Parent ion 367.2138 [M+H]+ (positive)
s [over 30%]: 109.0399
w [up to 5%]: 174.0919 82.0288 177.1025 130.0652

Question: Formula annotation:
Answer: C21H26N4O2
Question: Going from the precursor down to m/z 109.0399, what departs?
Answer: C16H22N2O
Question: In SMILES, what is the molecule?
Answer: N1(CCNC(=O)c2cnn(C3CCCC3)c2C)CCc2ccccc2C1=O
Question: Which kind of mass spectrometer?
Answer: Bruker timsTOF Pro 2
Question: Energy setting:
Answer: 60 eV
Question: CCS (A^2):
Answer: 198.1
